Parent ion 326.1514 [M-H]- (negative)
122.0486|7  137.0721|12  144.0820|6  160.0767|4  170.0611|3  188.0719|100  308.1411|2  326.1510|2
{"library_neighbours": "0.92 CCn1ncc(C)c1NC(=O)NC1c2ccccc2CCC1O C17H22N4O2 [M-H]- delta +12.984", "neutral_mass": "327.1583", "formula": "C18H21N3O3", "fragments": "188.0719 C11H10NO2-; 160.0767 C10H10NO-; 144.0820 C10H10N-; 137.0721 C7H9N2O-; 122.0486 C6H6N2O-", "smiles": "COc1ccc(NC(=O)NC2c3ccccc3CCC2O)c(C)n1", "instrument": "Bruker timsTOF Pro 2", "collision_energy": "20 eV", "ccs": "194.0"}
